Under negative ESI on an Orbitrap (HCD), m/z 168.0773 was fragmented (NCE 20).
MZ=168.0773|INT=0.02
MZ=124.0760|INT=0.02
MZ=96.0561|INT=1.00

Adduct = [M-H]-
Neutral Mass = 169.0851
Candidate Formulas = C7H11N3O2 (-3.3 ppm)
Formula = C7H11N3O2
Fragments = 96.0561 C4H6N3-
Smiles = C(CC(=O)O)n1nc(C)nc1C
